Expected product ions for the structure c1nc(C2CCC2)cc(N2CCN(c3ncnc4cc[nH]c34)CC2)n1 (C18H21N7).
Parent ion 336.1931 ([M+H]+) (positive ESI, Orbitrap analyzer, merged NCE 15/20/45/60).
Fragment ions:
[336.193,999] = C18H22N7+,
[161.082,427] = C8H9N4+,
[148.087,372] = C8H10N3+,
[174.102,371] = C10H12N3+,
[187.098,229] = C10H11N4+,
[176.118,156] = C10H14N3+,
[202.134,141] = C12H16N3+,
[134.071,42] = C7H8N3+,
[143.060,38] = C9H7N2+,
[150.102,33] = C8H12N3+,
[308.162,33] = C16H18N7+,
[122.071,33] = C6H8N3+
